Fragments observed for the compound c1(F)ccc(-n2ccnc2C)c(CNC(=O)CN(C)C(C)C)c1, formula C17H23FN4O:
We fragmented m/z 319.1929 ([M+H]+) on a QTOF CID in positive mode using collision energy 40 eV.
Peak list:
       m/z  intensity assignment
    86.097         48    C5H12N+
   148.056         68    C9H7FN+
   175.067         10  C10H8FN2+
   189.083         19 C11H10FN2+
   206.109        100 C11H13FN3+
   216.093         10 C12H11FN3+
   234.104          8 C12H13FN3O+
   277.147         26 C14H18FN4O+
